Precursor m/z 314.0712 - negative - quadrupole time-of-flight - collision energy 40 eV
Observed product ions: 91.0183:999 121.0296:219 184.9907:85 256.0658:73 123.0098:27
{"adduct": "[M-H]-", "neutral_mass": "315.0777", "candidate_formulas": "C13H17NO6S (+2.6 ppm), C11H19F2NO3S2 (+3.3 ppm), C12H20Cl2FNO3 (-6.2 ppm); 54 CHNOPSFCl formulas within 10 ppm", "formula": "C13H17NO6S", "precursor_ion": "C13H16NO6S-", "fragments": "256.0658 C11H14NO4S-; 184.9907 C7H5O4S-; 121.0296 C7H5O2-; 91.0183 C6H3O-", "smiles": "CCC(C)N(CC(=O)O)S(=O)(=O)c1cccc2c1OCO2"}
